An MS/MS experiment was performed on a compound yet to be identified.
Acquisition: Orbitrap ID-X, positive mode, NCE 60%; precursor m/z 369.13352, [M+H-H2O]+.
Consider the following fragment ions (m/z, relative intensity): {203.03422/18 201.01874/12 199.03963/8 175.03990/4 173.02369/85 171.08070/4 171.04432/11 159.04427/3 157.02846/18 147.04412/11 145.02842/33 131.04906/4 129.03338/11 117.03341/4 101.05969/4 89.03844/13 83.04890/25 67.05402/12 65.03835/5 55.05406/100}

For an [M+H-H2O]+ ion, the uncharged species has mass 369.13352 + 17.0033 = 386.1368 Da.
The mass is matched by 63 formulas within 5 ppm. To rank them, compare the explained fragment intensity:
C21H22O7 +0.7 ppm, 100%
C14H22N6O5S -1.1 ppm, 100%
C19H24F2O4S +1.2 ppm, 100%
C18H23FO8 -2.3 ppm, 95%
Tied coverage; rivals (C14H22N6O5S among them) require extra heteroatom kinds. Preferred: C21H22O7, +0.7 ppm, RDBE 11.
Diagnostic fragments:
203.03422 C11H7O4+, loss of C10H14O2
173.02369 C10H5O3+, loss of C11H16O3
157.02846 C10H5O2+, loss of C11H16O4
83.04890 C5H7O+, loss of C16H14O5
55.05406 C4H7+, loss of C17H14O6
Substructure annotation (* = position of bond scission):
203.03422 *Oc1c2occc2cc2ccc(=O)oc12
83.04890 *C(=O)C(C)=CC
55.05406 *C(C)=CC
Name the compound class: Phenylpropanoids and polyketides > Coumarins and derivatives > Furanocoumarins
Assigned: Tomasin / C21H22O7 / CC=C(C)C(=O)OC(COc1c2occc2cc2ccc(=O)oc12)C(C)(C)O
